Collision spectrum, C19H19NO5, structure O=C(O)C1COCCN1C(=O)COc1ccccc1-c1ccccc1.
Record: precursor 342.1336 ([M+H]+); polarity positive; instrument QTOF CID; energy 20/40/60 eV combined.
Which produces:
add_peak(155.086, 100)
add_peak(296.128, 72)
add_peak(165.071, 71)
add_peak(183.081, 69)
add_peak(342.134, 36)
add_peak(153.071, 28)
add_peak(144.066, 19)
add_peak(86.061, 18)
add_peak(154.078, 16)
add_peak(115.055, 12)
add_peak(129.071, 11)
add_peak(132.067, 10)
add_peak(116.070, 10)
add_peak(128.062, 8)
add_peak(181.066, 6)
add_peak(152.063, 5)
add_peak(98.061, 5)
add_peak(268.134, 4)
add_peak(164.063, 3)
Collision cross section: 177.5
